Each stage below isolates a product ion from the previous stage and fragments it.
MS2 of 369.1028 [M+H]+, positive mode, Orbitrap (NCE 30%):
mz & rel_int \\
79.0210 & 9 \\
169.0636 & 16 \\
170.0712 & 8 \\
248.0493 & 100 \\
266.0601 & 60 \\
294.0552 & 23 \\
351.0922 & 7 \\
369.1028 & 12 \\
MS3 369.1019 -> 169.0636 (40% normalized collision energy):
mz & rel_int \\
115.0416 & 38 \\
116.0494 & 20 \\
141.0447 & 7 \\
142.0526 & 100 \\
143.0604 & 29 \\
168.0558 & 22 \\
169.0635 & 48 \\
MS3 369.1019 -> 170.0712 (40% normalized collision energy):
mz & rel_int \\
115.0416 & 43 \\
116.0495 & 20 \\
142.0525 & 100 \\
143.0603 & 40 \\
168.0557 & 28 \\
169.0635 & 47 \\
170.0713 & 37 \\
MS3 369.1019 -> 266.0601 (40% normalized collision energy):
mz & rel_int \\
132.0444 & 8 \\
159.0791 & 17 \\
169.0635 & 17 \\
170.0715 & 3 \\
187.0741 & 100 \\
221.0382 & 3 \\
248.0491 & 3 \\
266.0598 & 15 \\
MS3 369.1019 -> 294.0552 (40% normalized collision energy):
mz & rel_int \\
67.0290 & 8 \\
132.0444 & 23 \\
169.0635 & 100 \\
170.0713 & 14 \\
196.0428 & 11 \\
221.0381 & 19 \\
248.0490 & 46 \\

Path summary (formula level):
C18H17N4O3S+ -(C8H9NO3S)-> C10H8N3+
1. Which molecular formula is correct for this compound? C18H16N4O3S
2. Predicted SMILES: CS(=O)(=O)c1ccc(-c2cnc(N)c(C(=O)Nc3ccccc3)n2)cc1
